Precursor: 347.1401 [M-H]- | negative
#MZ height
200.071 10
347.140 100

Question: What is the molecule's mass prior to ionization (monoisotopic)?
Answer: 348.1474
Question: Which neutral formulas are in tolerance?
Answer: C21H20N2O3 (0.0 ppm), C14H25F4O3P (-1.1 ppm), C11H18F2N8O3 (+1.1 ppm), C14H20N8OS (-2.0 ppm), C9H23F2N6O4P (-3.6 ppm); 32 CHNOPSFCl formulas within 5 ppm
Question: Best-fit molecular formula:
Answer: C21H20N2O3
Question: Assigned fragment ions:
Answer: 200.071 C12H10NO2-
Question: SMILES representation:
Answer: COC(=O)c1ccc2[nH]c3c(c2c1)CCN(C(=O)Cc1ccccc1)C3
Question: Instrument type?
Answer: Orbitrap ID-X
Question: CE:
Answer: NCE 20%
